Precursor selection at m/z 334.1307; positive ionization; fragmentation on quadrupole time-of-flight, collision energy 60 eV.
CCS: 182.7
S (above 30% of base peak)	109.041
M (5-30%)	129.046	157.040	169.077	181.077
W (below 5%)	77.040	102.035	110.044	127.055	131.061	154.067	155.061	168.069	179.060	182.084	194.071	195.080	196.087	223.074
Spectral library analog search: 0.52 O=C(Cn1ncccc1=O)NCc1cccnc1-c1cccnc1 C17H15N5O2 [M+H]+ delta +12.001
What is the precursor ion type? [M+H]+
neutral_monoisotopic_mass: 333.1226
Write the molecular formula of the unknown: C18H15N5O2
Assigned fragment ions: 196.087 C12H10N3+; 181.077 C12H9N2+; 109.041 C5H5N2O+
Characteristic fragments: 77.040 = phenyl
Sum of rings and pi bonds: 14
Elucidated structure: Cn1nccc1C(=O)Nc1cc(-c2ccoc2)nn1-c1ccccc1
